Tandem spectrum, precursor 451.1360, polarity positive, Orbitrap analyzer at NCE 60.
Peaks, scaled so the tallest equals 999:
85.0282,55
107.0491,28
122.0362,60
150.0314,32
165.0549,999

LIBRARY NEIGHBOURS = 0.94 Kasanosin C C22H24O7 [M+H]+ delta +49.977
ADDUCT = [M+H]+
FORMULA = C20H22N2O10
PRECURSOR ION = C20H23N2O10+
CLASS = Nucleosides, nucleotides, and analogues / Pyrimidine nucleosides
NP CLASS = Carbohydrates; Nucleosides
SMILES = COc1cc(O)cc(C)c1C(=O)OC1C(CO)OC(n2ccc(=O)[nH]c2=O)C1OC(C)=O
NAME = kipukasin B
REPORTED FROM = Aspergillus versicolor
